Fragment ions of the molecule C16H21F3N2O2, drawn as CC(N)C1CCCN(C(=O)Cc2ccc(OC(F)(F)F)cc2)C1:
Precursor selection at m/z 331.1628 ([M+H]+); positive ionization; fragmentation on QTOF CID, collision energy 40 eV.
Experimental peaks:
        mass  INTENSITY %   assignment
     84.0812            5      C5H10N+
     95.0860            2       C7H11+
    109.0452            2
    112.1125          100      C7H14N+
    175.0374           89     C8H6F3O+
    314.1375            9 C16H19F3NO2+
CCS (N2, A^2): 172.2
